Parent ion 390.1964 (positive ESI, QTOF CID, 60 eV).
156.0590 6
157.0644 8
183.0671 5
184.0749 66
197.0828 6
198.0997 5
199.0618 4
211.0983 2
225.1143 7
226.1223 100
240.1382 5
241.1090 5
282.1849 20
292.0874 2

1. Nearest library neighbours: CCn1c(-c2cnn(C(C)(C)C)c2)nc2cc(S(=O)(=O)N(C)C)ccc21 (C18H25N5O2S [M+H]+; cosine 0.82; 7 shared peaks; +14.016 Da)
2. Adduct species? [M+H]+
3. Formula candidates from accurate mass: C19H27N5O2S (+1.5 ppm), C16H31ClF3N3S (+3.1 ppm), C13H32ClN5O4S (+7.1 ppm), C22H29FNO2P (-7.4 ppm), C13H32N3O8P (-9.2 ppm); 76 CHNOPSFCl formulas within 10 ppm
4. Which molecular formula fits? C19H27N5O2S
5. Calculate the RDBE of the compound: 9
6. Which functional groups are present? sulfonamide, benzene ring, imidazole, pyrazole
7. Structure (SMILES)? c1(S(=O)(=O)N(C)C)ccc2c(c1)nc(-c1cnn(CCC)c1)n2CCCC
